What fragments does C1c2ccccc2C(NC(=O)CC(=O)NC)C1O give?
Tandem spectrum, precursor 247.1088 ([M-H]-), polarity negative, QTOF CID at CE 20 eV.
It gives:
  229.0967 ... 67
  219.1153 ... 7
  190.0866 ... 100
  174.0556 ... 42
  172.0764 ... 37
  162.0925 ... 58
  148.0746 ... 25
  146.0612 ... 49
  130.0640 ... 10
  118.0668 ... 9
Ion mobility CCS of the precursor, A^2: 158.8
